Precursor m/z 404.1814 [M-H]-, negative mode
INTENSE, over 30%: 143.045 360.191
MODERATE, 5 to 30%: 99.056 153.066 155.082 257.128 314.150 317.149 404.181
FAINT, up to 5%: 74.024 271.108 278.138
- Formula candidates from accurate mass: C20H27N3O6 (-3.2 ppm), C16H28F5N3OS (+3.3 ppm), C19H33FNO3PS (-4.0 ppm); 48 CHNOPSFCl formulas within 5 ppm
- Which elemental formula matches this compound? C20H27N3O6
- Which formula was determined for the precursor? C20H26N3O6-
- Formula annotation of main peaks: 360.191 C19H26N3O4-; 143.045 C5H7N2O3-; 99.056 C4H7N2O-
- Which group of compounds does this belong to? Amino acids, peptides, and analogues
- Compound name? imidapril
- Give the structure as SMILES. CCOC(=O)C(CCc1ccccc1)NC(C)C(=O)N1C(=O)N(C)CC1C(=O)O
- Instrument: Orbitrap ID-X
- Collision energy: 20% (normalized)
